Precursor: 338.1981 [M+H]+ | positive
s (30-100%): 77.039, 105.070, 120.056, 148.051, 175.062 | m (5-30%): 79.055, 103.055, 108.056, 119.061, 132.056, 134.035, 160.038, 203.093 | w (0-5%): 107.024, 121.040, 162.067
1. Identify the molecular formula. C19H23N5O
2. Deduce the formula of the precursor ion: C19H24N5O+
3. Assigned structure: CCn1cc(C(=O)N(C)C(C)c2ccccc2)c(-c2cnn(C)c2)n1
4. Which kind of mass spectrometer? Bruker timsTOF Pro 2
5. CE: 60 eV
6. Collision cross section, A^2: 185.7
